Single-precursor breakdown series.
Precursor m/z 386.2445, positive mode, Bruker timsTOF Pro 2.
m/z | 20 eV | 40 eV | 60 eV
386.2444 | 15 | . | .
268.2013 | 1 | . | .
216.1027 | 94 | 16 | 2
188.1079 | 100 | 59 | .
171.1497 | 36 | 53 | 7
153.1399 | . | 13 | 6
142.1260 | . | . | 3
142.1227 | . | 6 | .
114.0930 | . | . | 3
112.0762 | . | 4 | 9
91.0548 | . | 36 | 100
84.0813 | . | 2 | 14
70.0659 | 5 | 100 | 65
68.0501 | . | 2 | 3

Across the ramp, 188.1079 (C12H14NO+) is the base peak at the low end and 91.0548 (C7H7+) at the high end.
- Identify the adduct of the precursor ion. [M+H]+
- Fragment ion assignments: 216.1027 C13H14NO2+; 188.1079 C12H14NO+; 171.1497 C9H19N2O+; 153.1399 C9H17N2+; 91.0548 C7H7+; 84.0813 C5H10N+; 70.0659 C4H8N+
- Identify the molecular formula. C22H31N3O3
- Any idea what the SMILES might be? CCCNC(=O)C1CCCN(C(=O)C2CCCN2C(=O)Cc2ccccc2)C1
